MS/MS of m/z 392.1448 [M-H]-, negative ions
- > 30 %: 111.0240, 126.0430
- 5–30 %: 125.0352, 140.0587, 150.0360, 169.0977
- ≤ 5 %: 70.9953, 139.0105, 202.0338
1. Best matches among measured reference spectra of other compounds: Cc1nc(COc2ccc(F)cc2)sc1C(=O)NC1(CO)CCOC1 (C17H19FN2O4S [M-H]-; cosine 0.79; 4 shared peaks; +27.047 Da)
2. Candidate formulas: C19H24FN3O3S (-0.4 ppm), C14H27F4N3OS2 (-2.8 ppm), C20H22F3N3S (+8.7 ppm), C15H30Cl2FNO5 (+9.1 ppm), C12H25F2N3O9 (-9.7 ppm); 118 CHNOPSFCl formulas within 10 ppm
3. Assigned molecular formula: C19H24FN3O3S
4. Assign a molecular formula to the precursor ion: C19H23FN3O3S-
5. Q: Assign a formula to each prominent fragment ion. 169.0977 C8H13N2O2-, 140.0587 C6H8N2O2-, 126.0430 C5H6N2O2-, 125.0352 C5H5N2O2-
6. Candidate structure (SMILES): CCC(NC(=O)c1sc(COc2ccc(F)cc2)nc1C)(C(N)=O)C(C)C
7. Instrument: Bruker timsTOF Pro 2
8. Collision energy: 40 eV
9. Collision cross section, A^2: 198.8
